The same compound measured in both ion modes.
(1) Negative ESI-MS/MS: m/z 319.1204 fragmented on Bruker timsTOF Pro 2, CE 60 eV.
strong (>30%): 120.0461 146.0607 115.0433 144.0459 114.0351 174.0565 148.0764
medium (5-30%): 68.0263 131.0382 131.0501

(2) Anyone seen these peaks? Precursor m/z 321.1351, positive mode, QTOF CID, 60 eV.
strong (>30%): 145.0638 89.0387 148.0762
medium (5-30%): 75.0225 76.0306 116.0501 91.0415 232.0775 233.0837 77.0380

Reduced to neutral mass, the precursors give 320.1277 from 319.1204 as [M-H]-; 320.1278 from 321.1351 as [M+H]+.
What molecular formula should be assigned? C18H16N4O2
Which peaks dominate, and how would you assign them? from the [M+H]+ precursor, 148.0762 C9H10NO+, 145.0638 C10H9O+, 89.0387 C7H5+, 76.0306 C6H4+, 75.0225 C6H3+
Structure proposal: O=C(c1cccc(-n2ccnn2)c1)N1CCCc2cccc(O)c21
